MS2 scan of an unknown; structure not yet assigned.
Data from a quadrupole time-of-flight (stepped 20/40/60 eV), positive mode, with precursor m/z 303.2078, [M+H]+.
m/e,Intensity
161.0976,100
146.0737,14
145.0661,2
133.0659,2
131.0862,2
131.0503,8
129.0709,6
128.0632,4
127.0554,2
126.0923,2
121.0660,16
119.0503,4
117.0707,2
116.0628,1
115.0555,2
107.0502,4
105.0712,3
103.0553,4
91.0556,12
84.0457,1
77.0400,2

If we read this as [M+H]+, the neutral should be 303.2078 - 1.0073 = 302.2005 Da.
There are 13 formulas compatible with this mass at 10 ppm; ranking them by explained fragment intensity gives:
C18H26N2O2 +3.6 ppm, 91%
C13H27ClN6 +6.5 ppm, 69%
C11H23FN8O +8.7 ppm, 25%
C23H26 -9.7 ppm, 12%
C8H24F2N8O2 +4.9 ppm, 6%
Checked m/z 126.0923 again - fits C7H12NO+ under C18H26N2O2, nothing fits under C13H27ClN6.
Scoring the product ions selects C18H26N2O2 (mass error +3.6 ppm, RDBE 7).
Consistent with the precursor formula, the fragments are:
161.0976 C11H13O+, loss of C7H14N2O
146.0737 C10H10O+, loss of C8H17N2O
131.0503 C9H7O+, loss of C9H20N2O
129.0709 C10H9+, loss of C8H18N2O2
128.0632 C10H8+, loss of C8H19N2O2
121.0660 C8H9O+, loss of C10H18N2O
91.0556 C7H7+, loss of C11H20N2O2; benzyl/tropylium
Here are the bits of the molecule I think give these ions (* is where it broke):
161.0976 *C(c1ccc(OC)cc1)C1CC1
146.0737 *Oc1ccc(C(*)C2CC2)cc1
129.0709 *c1ccc(C(*)C2CC2)cc1
128.0632 *c1ccc(C(*)C2CC2)cc1
This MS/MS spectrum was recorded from COc1ccc(C(NC(=O)N(C(C)C)C2CC2)C2CC2)cc1, which has the formula C18H26N2O2.
